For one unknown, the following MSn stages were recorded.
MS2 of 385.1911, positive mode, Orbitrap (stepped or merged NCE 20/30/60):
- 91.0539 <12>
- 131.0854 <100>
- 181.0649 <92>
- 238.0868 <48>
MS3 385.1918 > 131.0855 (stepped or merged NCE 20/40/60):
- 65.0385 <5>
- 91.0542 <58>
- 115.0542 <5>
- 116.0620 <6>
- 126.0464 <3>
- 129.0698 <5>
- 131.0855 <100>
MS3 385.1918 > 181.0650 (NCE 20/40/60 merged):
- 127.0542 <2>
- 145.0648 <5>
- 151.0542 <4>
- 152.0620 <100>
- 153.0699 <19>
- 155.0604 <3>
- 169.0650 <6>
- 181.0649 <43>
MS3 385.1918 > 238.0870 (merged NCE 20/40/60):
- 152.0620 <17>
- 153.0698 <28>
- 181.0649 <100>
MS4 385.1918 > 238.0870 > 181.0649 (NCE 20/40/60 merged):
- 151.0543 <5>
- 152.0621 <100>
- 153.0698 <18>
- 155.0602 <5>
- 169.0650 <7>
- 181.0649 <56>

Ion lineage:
C25H25N2O2+ -(C15H14N2O2)-> C10H11+
C25H25N2O2+ -(C12H16N2O)-> C13H9O+
C25H25N2O2+ -(C10H13N)-> C15H12NO2+ -(C2H3NO)-> C13H9O+
Adduct: [M+H]+
Formula: C25H24N2O2
Smiles: O=C(CNC(=O)c1ccc(-c2ccccc2)cc1)NC1CCCc2ccccc21
